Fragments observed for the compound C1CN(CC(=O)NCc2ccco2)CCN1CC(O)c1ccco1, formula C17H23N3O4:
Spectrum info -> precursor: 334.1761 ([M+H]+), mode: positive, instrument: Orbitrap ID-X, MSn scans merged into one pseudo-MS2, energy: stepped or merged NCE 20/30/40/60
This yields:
(42.034, 12) "C2H4N+" / (70.065, 35) "C4H8N+" / (81.033, 64) "C5H5O+" / (95.049, 14) "C6H7O+" / (97.076, 100) "C5H9N2+" / (178.110, 21) "C10H14N2O+" / (191.118, 98) "C11H15N2O+" / (221.116, 9) / (234.124, 52) "C12H16N3O2+" / (235.132, 16) / (316.166, 87) "C17H22N3O3+" / (334.176, 50) "C17H24N3O4+"
